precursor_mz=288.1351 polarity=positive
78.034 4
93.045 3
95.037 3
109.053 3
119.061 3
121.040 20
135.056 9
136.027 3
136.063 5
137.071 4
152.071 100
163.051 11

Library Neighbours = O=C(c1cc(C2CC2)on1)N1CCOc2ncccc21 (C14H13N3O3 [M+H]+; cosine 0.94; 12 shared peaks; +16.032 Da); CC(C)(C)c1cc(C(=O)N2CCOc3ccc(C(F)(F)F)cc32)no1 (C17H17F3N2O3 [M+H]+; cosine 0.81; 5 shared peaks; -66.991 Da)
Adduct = [M+H]+
Candidate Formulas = C8H17N9OS (+0.5 ppm), C15H17N3O3 (+2.9 ppm), C8H22FN5OS2 (+9.9 ppm); 28 CHNOPSFCl formulas within 10 ppm
Formula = C15H17N3O3
Smiles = CC(C)(C)c1cc(C(=O)N2CCOc3ncccc32)no1
Instrument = Bruker timsTOF Pro 2
Collision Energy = 40 eV
Ccs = 171.8
